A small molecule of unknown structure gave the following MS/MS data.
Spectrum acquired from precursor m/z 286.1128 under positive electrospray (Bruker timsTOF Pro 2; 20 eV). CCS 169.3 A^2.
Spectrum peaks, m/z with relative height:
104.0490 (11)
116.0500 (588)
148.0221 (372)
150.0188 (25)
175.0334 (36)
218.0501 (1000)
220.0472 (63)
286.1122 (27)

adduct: [M+H]+
neutral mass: 285.1048
precursor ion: C14H16N5S+
fragments: 218.0501 C9H8N5S+; 148.0221 C8H6NS+; 116.0500 C8H6N+
formula: C14H15N5S
rdbe: 10
groups: nitrile, thioether, benzene ring
smiles: N#Cc1ccc(CSc2nnnn2C2CCCC2)cc1
name: 4-{[(1-cyclopentyl-1H-1,2,3,4-tetrazol-5-yl)sulfanyl]methyl}benzonitrile
